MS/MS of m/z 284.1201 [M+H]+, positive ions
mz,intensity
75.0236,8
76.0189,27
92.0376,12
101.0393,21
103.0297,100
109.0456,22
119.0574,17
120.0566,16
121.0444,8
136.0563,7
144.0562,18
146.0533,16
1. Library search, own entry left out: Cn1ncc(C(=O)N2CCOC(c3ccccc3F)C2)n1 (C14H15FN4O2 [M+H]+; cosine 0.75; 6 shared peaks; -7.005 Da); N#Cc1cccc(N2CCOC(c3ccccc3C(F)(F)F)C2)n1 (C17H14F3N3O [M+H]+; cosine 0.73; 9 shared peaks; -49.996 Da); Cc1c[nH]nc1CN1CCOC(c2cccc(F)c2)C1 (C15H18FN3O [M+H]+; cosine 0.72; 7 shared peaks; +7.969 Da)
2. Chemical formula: C16H14FN3O
3. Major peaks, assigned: 146.0533 C10H7F+; 144.0562 C8H6N3+; 136.0563 C8H7FN+; 121.0444 C8H6F+; 109.0456 C7H6F+
4. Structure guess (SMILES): c1cc(F)ccc1C1CN(c2ccc(C#N)cn2)CCO1
5. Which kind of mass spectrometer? Bruker timsTOF Pro 2
6. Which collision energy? 60 eV
7. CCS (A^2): 170.5
